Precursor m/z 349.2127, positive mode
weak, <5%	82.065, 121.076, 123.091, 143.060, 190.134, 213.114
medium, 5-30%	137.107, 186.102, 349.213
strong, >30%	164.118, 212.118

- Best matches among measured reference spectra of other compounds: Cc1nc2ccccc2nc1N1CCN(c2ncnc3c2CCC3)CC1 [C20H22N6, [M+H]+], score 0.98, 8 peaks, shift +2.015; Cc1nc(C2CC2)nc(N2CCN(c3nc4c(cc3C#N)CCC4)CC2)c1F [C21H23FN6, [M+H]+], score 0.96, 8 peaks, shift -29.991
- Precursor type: [M+H]+
- What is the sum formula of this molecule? C20H24N6
- Interpreted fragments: 212.118 C13H14N3+; 186.102 C11H12N3+; 164.118 C9H14N3+
- Title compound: 2-methyl-3-[4-(2,5,6-trimethylpyrimidin-4-yl)piperazin-1-yl]quinoxaline
- Compound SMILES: c1(C)nc(C)nc(N2CCN(c3nc4ccccc4nc3C)CC2)c1C
- Which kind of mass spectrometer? Orbitrap ID-X
- CE: NCE 45%
